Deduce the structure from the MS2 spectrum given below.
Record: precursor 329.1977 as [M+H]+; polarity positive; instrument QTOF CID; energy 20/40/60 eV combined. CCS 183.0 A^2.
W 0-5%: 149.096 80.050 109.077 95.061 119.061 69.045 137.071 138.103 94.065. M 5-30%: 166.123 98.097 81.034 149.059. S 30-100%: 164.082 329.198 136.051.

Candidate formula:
C18H24N4O2
Substance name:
N-(3-cyclopropyl-1-methyl-1H-pyrazol-4-yl)-2-(furan-2-yl)azepane-1-carboxamide
Which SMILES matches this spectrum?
c1(NC(=O)N2CCCCCC2c2ccco2)cn(C)nc1C1CC1
